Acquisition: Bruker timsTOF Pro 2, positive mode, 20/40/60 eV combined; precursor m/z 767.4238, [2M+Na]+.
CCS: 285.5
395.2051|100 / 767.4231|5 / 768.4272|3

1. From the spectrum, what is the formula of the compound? C20H28N4O3
